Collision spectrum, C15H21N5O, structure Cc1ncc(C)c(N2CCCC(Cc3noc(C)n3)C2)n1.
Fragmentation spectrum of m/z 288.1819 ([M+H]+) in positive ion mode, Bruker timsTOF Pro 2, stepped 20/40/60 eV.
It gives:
+++ (above 30% of base peak) at m/z 288.183 [C15H22N5O+].
++ (5-30%) at m/z 107.061 [C6H7N2+], 136.088 [C7H10N3+], 150.103 [C8H12N3+], 231.161.
+ (below 5%) at m/z 123.091 [C7H11N2+], 124.088 [C6H10N3+], 148.088 [C8H10N3+], 162.103 [C9H12N3+], 204.150 [C12H18N3+].
Collision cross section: 168.0
